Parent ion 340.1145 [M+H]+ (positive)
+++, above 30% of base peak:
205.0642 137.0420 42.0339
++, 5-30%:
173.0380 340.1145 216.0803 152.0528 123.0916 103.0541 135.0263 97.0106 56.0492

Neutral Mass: 339.1075
Candidate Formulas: C14H23ClFNO3S (+0.3 ppm), C15H21N3O2S2 (-0.9 ppm), C10H21F4N3OS2 (+3.0 ppm); 36 CHNOPSFCl formulas within 5 ppm
Formula: C15H21N3O2S2
Fragments: 216.0803 C8H14N3O2S+, 173.0380 C6H9N2O2S+, 152.0528 C8H10NS+, 137.0420 C8H9S+, 42.0339 C2H4N+
Smiles: CC(C)c1nc(S(=O)(=O)N2CCC(c3ccsc3)C2)cn1C
Instrument: Orbitrap ID-X
Collision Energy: NCE 45%
